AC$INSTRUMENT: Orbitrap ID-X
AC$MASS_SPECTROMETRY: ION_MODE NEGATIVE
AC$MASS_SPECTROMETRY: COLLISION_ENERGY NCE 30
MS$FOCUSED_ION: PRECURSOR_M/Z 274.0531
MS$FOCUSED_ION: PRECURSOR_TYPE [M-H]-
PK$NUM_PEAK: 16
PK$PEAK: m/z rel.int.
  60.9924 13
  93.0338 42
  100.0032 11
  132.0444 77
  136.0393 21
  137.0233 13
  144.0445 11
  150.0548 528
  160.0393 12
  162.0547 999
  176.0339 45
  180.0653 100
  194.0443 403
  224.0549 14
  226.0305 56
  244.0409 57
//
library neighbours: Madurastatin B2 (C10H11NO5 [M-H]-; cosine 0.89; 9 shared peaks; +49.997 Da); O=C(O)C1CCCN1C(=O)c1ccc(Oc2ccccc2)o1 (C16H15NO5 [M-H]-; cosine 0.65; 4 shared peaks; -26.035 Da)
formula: C11H11F2NO5
fragments: 244.0409 C10H8F2NO4-, 226.0305 C10H6F2NO3-, 194.0443 C9H8NO4-, 180.0653 C9H10NO3-, 176.0339 C9H6NO3-, 162.0547 C9H8NO2-, 150.0548 C8H8NO2-, 132.0444 C8H6NO-
groups: carboxylic acid, amide, alcohol, benzene ring
smiles: O=C(NC(CO)C(=O)O)c1ccccc1OC(F)F
